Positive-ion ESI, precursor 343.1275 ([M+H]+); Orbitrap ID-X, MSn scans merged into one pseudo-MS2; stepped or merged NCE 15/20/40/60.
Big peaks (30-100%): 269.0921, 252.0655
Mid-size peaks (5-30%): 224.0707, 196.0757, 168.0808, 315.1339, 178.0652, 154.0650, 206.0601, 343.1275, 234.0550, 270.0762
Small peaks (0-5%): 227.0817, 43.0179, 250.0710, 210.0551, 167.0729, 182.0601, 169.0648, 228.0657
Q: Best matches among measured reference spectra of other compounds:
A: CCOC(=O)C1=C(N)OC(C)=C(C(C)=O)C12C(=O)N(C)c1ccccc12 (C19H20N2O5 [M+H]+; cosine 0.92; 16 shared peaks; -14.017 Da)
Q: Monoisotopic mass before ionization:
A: 342.1216
Q: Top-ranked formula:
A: C18H18N2O5
Q: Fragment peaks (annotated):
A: 269.0921 C15H13N2O3+; 252.0655 C15H10NO3+; 224.0707 C14H10NO2+; 196.0757 C13H10NO+; 168.0808 C12H10N+
Q: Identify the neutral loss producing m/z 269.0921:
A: C3H6O2
Q: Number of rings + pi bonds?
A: 11
Q: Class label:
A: Organoheterocyclic compounds > Indoles and derivatives
Q: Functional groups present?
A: ester, lactam, ketone, benzene ring
Q: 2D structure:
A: CCOC(=O)C1=C(N)OC(C)=C(C(C)=O)C12C(=O)Nc1ccccc12
